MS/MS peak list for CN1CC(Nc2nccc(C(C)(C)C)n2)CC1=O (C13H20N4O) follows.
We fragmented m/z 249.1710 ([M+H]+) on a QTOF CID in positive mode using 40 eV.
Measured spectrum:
98.060 100 | 152.119 59 | 137.095 46 | 122.072 33 | 110.097 12 | 70.066 6 | 136.087 5 | 95.073 3
CCS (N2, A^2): 160.3
